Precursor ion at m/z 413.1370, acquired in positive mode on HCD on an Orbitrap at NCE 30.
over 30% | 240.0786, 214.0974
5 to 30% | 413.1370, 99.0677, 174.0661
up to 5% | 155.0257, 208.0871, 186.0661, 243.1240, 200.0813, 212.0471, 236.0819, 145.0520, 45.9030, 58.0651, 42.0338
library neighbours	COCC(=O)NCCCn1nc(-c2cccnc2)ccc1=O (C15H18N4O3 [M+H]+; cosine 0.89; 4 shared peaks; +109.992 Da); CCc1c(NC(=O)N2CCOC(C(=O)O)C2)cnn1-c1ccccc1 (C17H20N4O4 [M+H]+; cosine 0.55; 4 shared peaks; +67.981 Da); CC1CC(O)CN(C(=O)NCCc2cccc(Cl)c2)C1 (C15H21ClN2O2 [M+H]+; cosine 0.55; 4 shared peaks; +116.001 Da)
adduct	[M+H]+
formula	C21H21ClN4O3
groups	amide; benzene ring; pyridine; aryl chloride
smiles	Cc1cc(OCC(=O)NCCCn2nc(-c3ccncc3)ccc2=O)ccc1Cl
